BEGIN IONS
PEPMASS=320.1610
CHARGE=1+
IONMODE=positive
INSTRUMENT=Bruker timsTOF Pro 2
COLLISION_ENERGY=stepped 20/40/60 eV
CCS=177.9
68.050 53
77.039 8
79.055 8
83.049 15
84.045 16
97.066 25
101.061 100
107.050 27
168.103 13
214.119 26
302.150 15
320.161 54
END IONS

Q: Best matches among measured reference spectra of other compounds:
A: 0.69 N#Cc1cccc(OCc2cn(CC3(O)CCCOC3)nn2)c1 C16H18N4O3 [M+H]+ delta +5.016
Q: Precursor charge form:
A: [M+H]+
Q: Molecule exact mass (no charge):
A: 319.1532
Q: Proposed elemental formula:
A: C16H21N3O4
Q: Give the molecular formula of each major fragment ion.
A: 302.150 C16H20N3O3+; 214.119 C9H16N3O3+; 107.050 C7H7O+; 101.061 C5H9O2+; 97.066 C6H9O+
Q: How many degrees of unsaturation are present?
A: 8
Q: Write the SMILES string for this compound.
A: OCc1ccc(OCc2cn(CC3(O)CCCOC3)nn2)cc1
